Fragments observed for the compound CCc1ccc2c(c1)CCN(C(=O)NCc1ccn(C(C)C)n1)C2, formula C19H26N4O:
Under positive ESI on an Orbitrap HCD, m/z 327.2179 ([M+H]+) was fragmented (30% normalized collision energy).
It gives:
<pre>
123.092: 100
162.128: 44
166.098: 14
81.045: 11
188.107: 10
70.065: 3
145.101: 2
</pre>
